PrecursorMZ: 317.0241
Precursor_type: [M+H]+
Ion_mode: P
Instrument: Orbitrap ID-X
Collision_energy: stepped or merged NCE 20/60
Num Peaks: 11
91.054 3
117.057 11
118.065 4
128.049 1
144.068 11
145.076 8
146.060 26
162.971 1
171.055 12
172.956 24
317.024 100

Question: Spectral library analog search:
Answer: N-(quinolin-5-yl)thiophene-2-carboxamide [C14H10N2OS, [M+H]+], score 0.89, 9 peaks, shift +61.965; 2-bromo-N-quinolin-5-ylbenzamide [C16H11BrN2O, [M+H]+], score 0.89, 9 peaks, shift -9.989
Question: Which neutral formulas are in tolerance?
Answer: C16H10Cl2N2O (-0.6 ppm), C10H7F2N4O4P (-1.5 ppm), C14H14ClFOS2 (+3.0 ppm); 48 CHNOPSFCl formulas within 5 ppm
Question: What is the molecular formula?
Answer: C16H10Cl2N2O
Question: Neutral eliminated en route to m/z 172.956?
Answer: C9H8N2
Question: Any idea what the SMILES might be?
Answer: O=C(Nc1cnc2ccccc2c1)c1ccc(Cl)c(Cl)c1
